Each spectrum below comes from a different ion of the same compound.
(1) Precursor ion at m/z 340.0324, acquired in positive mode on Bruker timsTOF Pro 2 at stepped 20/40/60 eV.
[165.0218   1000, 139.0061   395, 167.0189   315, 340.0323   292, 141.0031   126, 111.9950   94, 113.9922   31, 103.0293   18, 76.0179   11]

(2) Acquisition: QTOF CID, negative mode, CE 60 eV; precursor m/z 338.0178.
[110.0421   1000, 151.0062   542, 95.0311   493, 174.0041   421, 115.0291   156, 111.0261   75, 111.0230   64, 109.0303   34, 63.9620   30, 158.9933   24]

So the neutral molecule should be 339.0251 from 340.0324 as [M+H]+; 339.0251 from 338.0178 as [M-H]-.
Chemical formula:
C14H11ClFN3O2S
Write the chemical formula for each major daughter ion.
from the [M+H]+ precursor, 165.0218 C8H6ClN2+
Can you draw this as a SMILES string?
O=S(=O)(NCc1cn2cc(Cl)ccc2n1)c1ccc(F)cc1
